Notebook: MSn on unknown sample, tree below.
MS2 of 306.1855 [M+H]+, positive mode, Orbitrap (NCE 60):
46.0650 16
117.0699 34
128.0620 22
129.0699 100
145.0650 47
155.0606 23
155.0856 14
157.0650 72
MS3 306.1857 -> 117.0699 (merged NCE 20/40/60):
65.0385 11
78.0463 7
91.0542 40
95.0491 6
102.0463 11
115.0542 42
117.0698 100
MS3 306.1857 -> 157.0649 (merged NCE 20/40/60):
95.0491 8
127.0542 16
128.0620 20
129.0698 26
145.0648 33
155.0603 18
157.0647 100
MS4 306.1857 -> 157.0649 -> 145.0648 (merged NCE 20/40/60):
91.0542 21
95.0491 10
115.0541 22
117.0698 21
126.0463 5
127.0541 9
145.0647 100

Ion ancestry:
C21H24NO+ -(C12H15NO)-> C9H9+
C21H24NO+ -(C10H15N)-> C11H9O+ -(C)-> C10H9O+
FORMULA: C21H23NO
CLASS: Benzenoids > Naphthalenes
SMILES: CN(C)C(CCOc1cccc2ccccc12)c1ccccc1
NAME: Dapoxetine
